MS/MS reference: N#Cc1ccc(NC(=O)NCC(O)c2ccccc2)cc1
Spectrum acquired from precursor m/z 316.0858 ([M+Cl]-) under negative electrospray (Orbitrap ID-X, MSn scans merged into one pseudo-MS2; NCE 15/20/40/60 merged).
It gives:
41.9984 15%
66.0348 4%
90.0349 5%
115.0302 2%
117.0458 100%
134.0612 5%
162.0557 15%
280.1083 21%
